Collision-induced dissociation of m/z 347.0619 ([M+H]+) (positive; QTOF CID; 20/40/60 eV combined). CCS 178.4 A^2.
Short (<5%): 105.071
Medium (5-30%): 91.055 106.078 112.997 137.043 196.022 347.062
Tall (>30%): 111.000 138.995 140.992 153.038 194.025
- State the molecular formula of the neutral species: C17H15ClN2O2S
- Which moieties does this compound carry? benzene ring; aryl chloride
- Structure, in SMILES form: Cc1ccc(S(=O)Cc2noc(-c3ccc(Cl)cc3)n2)cc1C
